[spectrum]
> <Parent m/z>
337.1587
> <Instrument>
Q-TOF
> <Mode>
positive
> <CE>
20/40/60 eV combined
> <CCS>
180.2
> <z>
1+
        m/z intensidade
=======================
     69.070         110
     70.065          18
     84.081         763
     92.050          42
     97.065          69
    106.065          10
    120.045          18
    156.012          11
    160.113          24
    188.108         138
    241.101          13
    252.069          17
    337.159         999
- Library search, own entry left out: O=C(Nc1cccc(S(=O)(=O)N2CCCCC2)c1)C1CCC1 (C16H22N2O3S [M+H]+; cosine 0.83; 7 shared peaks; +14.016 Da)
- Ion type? [M+H]+
- Formula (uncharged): C17H24N2O3S
- Major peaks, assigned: 188.108 C12H14NO+; 97.065 C6H9O+; 92.050 C6H6N+; 84.081 C5H10N+; 69.070 C5H9+
- Which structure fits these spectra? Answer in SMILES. O=C(Nc1cccc(S(=O)(=O)N2CCCCC2)c1)C1CCCC1
